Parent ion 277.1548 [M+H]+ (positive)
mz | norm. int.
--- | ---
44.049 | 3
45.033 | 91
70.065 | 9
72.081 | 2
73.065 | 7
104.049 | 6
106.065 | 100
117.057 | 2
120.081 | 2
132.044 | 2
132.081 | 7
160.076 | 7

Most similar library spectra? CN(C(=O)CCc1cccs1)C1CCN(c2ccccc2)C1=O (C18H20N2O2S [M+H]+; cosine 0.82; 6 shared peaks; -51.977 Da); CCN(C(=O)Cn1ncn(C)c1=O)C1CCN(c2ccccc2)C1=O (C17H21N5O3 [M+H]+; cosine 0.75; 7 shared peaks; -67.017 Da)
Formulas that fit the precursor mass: C15H20N2O3 (+0.5 ppm), C13H22F2N2S (+1.3 ppm), C8H20N8OS (-2.0 ppm), C12H21FN2O4 (-3.7 ppm), C9H21N6O2P (+4.2 ppm); 6 CHNOPSFCl formulas within 5 ppm
Formula: C15H20N2O3
Q: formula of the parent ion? C15H21N2O3+
Identify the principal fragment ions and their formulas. 160.076 C10H10NO+; 132.081 C9H10N+; 106.065 C7H8N+; 104.049 C7H6N+; 73.065 C4H9O+; 70.065 C4H8N+; 45.033 C2H5O+; 44.049 C2H6N+
Precursor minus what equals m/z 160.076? C5H11NO2
Structure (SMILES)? c1ccccc1N1CCC(NC(=O)C(C)OCC)C1=O
MS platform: Orbitrap ID-X
Collision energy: NCE 60%
